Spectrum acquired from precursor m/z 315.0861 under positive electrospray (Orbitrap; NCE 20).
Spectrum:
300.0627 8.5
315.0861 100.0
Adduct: [M+H]+
Candidate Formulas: C12H21Cl2FN2S (+0.5 ppm), C17H14O6 (-0.7 ppm), C13H18F4S2 (+0.7 ppm), C9H18N2O8S (+1.4 ppm), C18H15FO2S (+3.6 ppm); 37 CHNOPSFCl formulas within 5 ppm
Formula: C17H14O6
Precursor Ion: C17H15O6+
Fragments: 300.0627 C16H12O6+
Rdbe: 11
Class: Isoflavonoids
Np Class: Shikimates and Phenylpropanoids / Isoflavonoids
Name: Irisolidone
Smiles: c1cc(-c2coc3cc(O)c(OC)c(O)c3c2=O)ccc1OC
